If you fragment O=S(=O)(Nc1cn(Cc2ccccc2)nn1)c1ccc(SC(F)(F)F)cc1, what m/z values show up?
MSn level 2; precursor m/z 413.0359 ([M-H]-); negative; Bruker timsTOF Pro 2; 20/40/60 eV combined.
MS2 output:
productMz <- c(100.9682, 108.0040, 123.9994, 176.9993, 192.9938, 240.9616, 242.9570, 413.0369)
ab <- c(47, 3, 10, 41, 25, 100, 2, 6)
Collision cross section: 190.3
